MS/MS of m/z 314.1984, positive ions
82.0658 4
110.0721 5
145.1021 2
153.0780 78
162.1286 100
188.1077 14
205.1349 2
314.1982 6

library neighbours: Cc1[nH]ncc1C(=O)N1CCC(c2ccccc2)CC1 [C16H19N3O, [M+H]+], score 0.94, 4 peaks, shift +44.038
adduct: [M+H]+
candidate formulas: C17H23N5O (+2.8 ppm), C16H28ClN3O (-3.1 ppm), C13H29ClFN3O2 (-6.7 ppm), C11H28ClN5O3 (+9.8 ppm); 16 CHNOPSFCl formulas within 10 ppm
formula: C17H23N5O
fragments: 188.1077 C12H14NO+; 162.1286 C11H16N+; 153.0780 C6H9N4O+; 110.0721 C5H8N3+
smiles: c12cc(CC)ccc1CN(C(=O)NCc1cn(CC)nn1)CC2
name: 6-ethyl-N-[(1-ethyl-1H-1,2,3-triazol-4-yl)methyl]-1,2,3,4-tetrahydroisoquinoline-2-carboxamide
instrument: Bruker timsTOF Pro 2
collision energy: 20 eV
ccs: 183.4
